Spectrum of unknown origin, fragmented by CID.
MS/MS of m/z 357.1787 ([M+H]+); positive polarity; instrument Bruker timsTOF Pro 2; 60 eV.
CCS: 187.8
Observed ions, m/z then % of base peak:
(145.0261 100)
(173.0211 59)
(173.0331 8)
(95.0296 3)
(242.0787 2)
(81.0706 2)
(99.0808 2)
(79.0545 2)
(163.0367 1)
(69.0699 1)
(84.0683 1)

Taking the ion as [M+H]+, the neutral mass is 357.1787 - 1.0073 = 356.1714 Da.
Of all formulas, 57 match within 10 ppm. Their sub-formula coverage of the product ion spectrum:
C18H23F3N2O2 +0.7 ppm, 100%
C16H20N8O2 +1.4 ppm, 99%
C9H25FN10S2 +7.1 ppm, 99%
C18H23F3N2O2 explains the most fragment signal, so it is taken as the formula (+0.7 ppm, 7 rings plus double bonds).
Top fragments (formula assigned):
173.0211 C8H4F3O+, loss of C10H20N2O
145.0261 C7H4F3+, loss of C11H20N2O2
Pretty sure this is O=C(c1ccc(C(F)(F)F)cc1)N1CCN(CC2CCOCC2)CC1 - formula checks out as C18H23F3N2O2.
